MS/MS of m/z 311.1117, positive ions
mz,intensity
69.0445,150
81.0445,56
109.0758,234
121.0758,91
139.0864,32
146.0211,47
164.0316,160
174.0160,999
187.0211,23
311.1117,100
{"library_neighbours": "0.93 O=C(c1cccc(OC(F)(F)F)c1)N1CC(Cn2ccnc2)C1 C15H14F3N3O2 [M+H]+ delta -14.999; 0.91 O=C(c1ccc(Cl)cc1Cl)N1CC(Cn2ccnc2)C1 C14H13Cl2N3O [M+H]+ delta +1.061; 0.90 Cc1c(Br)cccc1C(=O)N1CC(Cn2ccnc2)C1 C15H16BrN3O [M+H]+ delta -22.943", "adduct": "[M+H]+", "neutral_mass": "310.1041", "formula": "C14H13F3N4O", "precursor_ion": "C14H14F3N4O+", "rdbe": "9", "smiles": "c1nccn1CC1CN(C(=O)c2ccc(C(F)(F)F)nc2)C1", "instrument": "Orbitrap ID-X", "collision_energy": "45% (normalized)"}
